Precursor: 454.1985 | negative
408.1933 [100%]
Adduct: [M+HCOO]-
Candidate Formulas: C14H29FN7O4P (+0.1 ppm), C23H27N3O4 (+0.3 ppm), C20H31ClF3NO2 (+1.8 ppm), C15H31N5O6S (+1.9 ppm), C17H28N7O3P (+2.9 ppm); 45 CHNOPSFCl formulas within 5 ppm
Formula: C23H27N3O4
Fragments: 408.1933 C23H26N3O4-
Groups: ester, benzene ring, pyrimidine
Smiles: CCOC(=O)c1nc(NCCc2ccc(OCC)c(OCC)c2)c2ccccc2n1
Name: ethyl 4-{[2-(3,4-diethoxyphenyl)ethyl]amino}quinazoline-2-carboxylate
Instrument: Orbitrap ID-X
Collision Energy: NCE 20
